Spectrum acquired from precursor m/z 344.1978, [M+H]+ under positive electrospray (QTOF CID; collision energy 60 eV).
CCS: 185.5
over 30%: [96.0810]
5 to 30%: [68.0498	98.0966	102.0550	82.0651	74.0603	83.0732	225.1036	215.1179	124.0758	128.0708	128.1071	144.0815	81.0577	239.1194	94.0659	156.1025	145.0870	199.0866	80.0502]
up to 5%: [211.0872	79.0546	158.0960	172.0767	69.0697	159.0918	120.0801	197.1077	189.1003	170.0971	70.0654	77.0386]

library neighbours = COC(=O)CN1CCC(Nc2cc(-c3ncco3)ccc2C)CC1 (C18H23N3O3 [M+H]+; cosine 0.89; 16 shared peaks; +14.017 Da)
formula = C19H25N3O3
fragments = 225.1036 C14H13N2O+, 102.0550 C4H8NO2+, 98.0966 C6H12N+, 96.0810 C6H10N+, 83.0732 C5H9N+, 82.0651 C5H8N+, 74.0603 C3H8NO+, 68.0498 C4H6N+
smiles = COC(=O)CN1CCC(Nc2ccc(C)c(-c3nc(C)co3)c2)CC1
